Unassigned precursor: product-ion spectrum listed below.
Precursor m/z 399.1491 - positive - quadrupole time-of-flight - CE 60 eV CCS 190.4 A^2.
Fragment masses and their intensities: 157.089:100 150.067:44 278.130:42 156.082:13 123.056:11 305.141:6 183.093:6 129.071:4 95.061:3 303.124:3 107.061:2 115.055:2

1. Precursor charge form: [M+H]+
2. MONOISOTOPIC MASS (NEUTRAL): 398.1413
3. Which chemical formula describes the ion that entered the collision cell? C20H23N4O3S+
4. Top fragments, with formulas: 278.130 C17H16N3O+, 157.089 C11H11N+, 156.082 C11H10N+, 150.067 C7H8N3O+, 123.056 C6H7N2O+
5. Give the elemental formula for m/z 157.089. C11H11N+
6. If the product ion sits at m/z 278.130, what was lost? C3H7NO2S
7. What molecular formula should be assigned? C20H22N4O3S
8. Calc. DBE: 12
9. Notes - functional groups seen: sulfonamide, benzene ring, pyridine, pyrimidine
10. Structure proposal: CCS(=O)(=O)N1CCc2c(ncn(Cc3cc(C)nc4ccccc34)c2=O)C1
